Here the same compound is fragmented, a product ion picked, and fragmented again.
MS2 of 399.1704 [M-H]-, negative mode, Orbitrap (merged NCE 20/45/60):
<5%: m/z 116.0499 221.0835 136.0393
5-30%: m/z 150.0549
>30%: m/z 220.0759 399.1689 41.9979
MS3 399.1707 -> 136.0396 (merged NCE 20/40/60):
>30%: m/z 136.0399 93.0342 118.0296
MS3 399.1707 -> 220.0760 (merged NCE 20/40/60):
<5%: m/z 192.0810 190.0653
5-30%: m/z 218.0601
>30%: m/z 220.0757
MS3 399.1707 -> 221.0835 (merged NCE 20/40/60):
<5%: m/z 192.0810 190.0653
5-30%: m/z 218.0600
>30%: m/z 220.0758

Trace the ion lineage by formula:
C25H23N2O3- -(C18H17NO)-> C7H6NO2-
C25H23N2O3- -(C10H13NO2)-> C15H10NO-
C25H23N2O3- -(C10H12NO2)-> C15H11NO-
1. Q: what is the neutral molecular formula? C25H24N2O3
2. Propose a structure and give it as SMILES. COc1ccc(C(CNC(=O)c2ccccc2OC)c2c[nH]c3ccccc23)cc1
